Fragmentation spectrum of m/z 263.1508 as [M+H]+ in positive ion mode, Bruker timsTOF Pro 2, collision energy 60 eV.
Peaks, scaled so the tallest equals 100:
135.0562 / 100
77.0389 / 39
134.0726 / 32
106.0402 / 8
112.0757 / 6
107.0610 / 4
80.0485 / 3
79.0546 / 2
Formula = C13H18N4O2
Smiles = CC1(C)C(=O)NCCN1C(=O)c1n[nH]c2c1CCC2
